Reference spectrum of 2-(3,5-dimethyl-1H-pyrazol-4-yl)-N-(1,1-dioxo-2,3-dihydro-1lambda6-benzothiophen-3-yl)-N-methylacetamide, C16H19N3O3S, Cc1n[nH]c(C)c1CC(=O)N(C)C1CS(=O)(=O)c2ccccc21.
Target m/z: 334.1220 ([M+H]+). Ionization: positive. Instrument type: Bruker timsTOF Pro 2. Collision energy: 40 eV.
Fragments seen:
103.0547 7
109.0764 100
137.0715 6
167.0166 5
